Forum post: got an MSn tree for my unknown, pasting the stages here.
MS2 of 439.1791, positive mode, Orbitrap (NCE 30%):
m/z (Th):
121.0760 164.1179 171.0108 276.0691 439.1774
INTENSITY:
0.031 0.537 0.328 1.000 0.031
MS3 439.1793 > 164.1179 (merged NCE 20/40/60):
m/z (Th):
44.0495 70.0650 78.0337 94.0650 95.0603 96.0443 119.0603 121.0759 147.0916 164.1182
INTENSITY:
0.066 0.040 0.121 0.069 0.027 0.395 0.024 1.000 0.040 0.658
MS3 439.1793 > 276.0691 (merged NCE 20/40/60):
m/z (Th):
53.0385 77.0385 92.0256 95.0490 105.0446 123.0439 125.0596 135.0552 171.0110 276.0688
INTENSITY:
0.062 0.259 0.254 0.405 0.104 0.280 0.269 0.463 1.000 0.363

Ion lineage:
C23H27N4O3S+ -(C14H13NO3S)-> C9H14N3+
C23H27N4O3S+ -(C9H13N3)-> C14H14NO3S+
adduct: [M+H]+
formula: C23H26N4O3S
smiles: c1ccnc(N2CCN(Cc3ccc(NS(=O)(=O)c4ccc(OC)cc4)cc3)CC2)c1
